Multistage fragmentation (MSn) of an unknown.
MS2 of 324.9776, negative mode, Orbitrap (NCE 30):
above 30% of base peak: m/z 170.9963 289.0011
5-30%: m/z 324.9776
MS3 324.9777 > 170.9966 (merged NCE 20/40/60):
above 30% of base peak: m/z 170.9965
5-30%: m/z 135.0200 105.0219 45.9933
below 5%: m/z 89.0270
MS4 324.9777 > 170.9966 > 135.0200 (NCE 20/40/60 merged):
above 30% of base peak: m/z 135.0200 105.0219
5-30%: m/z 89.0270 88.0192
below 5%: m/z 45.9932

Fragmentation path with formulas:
C13H7Cl2N2O4- -(C7H3ClO2)-> C6H4ClN2O2- -(ClH)-> C6H3N2O2-
- Selected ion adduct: [M-H]-
- Give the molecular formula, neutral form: C13H8Cl2N2O4
- Elucidated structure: c1c(Cl)ccc(O)c1C(=O)Nc1ccc([N+](=O)[O-])cc1Cl
- Name: niclosamide
